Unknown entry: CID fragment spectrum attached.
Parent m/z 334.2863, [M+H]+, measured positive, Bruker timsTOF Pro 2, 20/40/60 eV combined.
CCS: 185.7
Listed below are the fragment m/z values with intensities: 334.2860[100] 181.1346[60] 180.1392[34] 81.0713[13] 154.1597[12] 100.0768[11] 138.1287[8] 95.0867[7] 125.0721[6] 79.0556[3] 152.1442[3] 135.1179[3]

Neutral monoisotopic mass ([M+H]+): 334.2863 - 1.0073 = 333.2790 Da
Formula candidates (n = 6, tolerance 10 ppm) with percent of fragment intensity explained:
C17H36FN3O2 -0.4 ppm, 16%
C18H40NO2P -1.9 ppm, 14%
C20H35N3O +3.0 ppm, 100%
C13H32FN9 +7.7 ppm, 86%
The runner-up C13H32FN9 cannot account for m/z 100.0768, which C20H35N3O explains as C5H10NO+.
Fragment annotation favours C20H35N3O, with a +3.0 ppm error and RDBE of 5.
Product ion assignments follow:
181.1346 C10H17N2O+, loss of C10H19N
180.1392 C11H18NO+, loss of C9H18N2
154.1597 C10H20N+, loss of C10H16N2O
138.1287 C9H16N+, loss of C11H20N2O
100.0768 C5H10NO+, loss of C15H26N2
95.0867 C7H11+, loss of C13H25N3O
81.0713 C6H9+, loss of C14H27N3O
These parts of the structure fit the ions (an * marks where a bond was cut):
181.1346 *C(=O)NC1CCN(CC(=C)C)CC1
180.1392 *C(=O)N1CCCC1C1CCCCC1
154.1597 *N1CCCC1C1CCCCC1
138.1287 *C1CCN(CC(=C)C)CC1
The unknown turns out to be 2-cyclohexyl-N-[1-(2-methylprop-2-en-1-yl)piperidin-4-yl]pyrrolidine-1-carboxamide; its formula is C20H35N3O and its SMILES is C=C(C)CN1CCC(NC(=O)N2CCCC2C2CCCCC2)CC1.
